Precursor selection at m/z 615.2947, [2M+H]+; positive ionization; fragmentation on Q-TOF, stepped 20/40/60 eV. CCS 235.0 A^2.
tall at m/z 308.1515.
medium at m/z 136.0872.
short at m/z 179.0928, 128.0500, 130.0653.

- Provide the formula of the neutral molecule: C17H17N5O
- Note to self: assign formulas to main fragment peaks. 308.1515 C17H18N5O+, 179.0928 C8H11N4O+, 136.0872 C7H10N3+, 128.0500 C9H6N+
- Enter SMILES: O=C(NCc1nnc2n1CCCC2)c1nccc2ccccc12
